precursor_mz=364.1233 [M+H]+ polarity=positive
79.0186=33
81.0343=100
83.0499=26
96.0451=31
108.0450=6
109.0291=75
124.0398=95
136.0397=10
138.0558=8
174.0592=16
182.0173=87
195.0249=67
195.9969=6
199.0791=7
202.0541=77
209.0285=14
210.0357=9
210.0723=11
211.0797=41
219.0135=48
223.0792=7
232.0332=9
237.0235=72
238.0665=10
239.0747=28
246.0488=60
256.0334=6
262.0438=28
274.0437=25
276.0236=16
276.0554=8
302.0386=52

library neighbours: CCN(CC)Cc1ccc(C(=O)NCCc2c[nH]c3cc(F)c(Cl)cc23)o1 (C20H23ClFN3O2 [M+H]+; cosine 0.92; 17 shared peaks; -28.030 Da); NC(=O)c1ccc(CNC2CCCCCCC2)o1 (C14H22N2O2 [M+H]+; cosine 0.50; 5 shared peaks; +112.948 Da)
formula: C18H19ClFN3O2
precursor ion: C18H20ClFN3O2+
smiles: CN(C)Cc1ccc(C(=O)NCCc2c[nH]c3c(F)cc(Cl)cc23)o1
instrument: Bruker timsTOF Pro 2
collision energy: 40 eV
ccs: 178.1
